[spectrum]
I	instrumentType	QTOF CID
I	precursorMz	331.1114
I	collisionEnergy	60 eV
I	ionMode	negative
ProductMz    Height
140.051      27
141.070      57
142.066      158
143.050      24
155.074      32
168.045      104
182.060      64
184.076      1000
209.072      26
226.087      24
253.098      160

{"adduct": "[M-H]-", "formula": "C17H20N2O3S", "smiles": "Cc1[nH]c(=O)c(C(=O)NC(C)C[S+](C)[O-])cc1-c1ccccc1"}
